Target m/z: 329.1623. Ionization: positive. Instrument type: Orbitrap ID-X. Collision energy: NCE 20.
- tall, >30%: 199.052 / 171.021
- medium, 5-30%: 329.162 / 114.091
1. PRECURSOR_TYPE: [M+H]+
2. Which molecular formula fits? C16H25ClN2O3
3. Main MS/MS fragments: 199.052 C10H12ClO2+; 171.021 C8H8ClO2+; 114.091 C6H12NO+
4. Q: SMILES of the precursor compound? CCOc1c(Cl)cc(CNCCN2CCOCC2)cc1OC
